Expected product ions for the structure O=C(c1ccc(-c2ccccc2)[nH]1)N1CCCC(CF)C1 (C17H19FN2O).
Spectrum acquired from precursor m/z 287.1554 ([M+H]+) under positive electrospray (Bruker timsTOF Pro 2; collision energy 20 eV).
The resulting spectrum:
data = {287.1560: (100, "C17H20FN2O+"), 170.0607: (81, "C11H8NO+"), 144.0825: (69, "C7H11FNO+"), 124.0759: (4, "C7H10NO+"), 118.1030: (51, "C6H13FN+"), 81.0701: (4, "C6H9+")}
CCS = 166.6
